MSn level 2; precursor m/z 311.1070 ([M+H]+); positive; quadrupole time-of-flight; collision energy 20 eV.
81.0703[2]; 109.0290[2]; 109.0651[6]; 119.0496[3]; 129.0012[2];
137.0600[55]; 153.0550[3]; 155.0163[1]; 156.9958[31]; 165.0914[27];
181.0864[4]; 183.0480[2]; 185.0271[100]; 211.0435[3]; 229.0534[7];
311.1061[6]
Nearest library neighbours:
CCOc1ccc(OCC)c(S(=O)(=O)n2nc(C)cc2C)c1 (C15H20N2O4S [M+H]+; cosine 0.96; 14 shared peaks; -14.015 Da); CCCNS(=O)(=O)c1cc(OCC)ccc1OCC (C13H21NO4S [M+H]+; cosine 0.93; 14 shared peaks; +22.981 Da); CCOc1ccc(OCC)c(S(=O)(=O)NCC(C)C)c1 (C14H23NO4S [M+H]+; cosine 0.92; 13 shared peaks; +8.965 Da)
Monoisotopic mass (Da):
310.0987
Possible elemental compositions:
C22H14O2 (+1.1 ppm), C17H17F3S (-1.9 ppm), C14H18N2O4S (+3.2 ppm), C12H20FO6P (+5.1 ppm), C20H13F3 (+9.0 ppm); 56 CHNOPSFCl formulas within 10 ppm
What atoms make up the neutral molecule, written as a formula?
C14H18N2O4S
Major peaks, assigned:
229.0534 C10H13O4S+, 185.0271 C8H9O3S+, 165.0914 C10H13O2+, 137.0600 C8H9O2+, 109.0651 C7H9O+
Proposed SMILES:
CCOc1ccc(OCC)c(S(=O)(=O)n2ccc(C)n2)c1
